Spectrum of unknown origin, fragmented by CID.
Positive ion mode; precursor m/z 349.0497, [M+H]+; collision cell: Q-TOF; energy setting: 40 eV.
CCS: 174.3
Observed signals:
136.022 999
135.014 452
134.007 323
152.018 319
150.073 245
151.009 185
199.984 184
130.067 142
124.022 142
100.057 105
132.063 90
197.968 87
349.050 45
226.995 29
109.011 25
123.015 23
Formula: C13H14F2N2O3S2
Smiles: O=S(=O)(c1cnc2ccsc2c1)N1CCC(F)(F)C(CO)C1
